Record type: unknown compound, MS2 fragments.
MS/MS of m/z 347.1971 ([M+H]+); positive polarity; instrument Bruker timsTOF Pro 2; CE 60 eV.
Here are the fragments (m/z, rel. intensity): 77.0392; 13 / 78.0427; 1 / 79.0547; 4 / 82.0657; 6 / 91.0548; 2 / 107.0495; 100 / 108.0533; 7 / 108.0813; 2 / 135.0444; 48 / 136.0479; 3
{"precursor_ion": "C19H27N2O4+", "formula": "C19H26N2O4", "rdbe": "8", "groups": "carboxylic acid; amide; tertiary amine; benzene ring; piperidine", "smiles": "C1(CC2CCN(Cc3ccc(C(=O)O)cc3)CC2)OCCC1C(N)=O"}
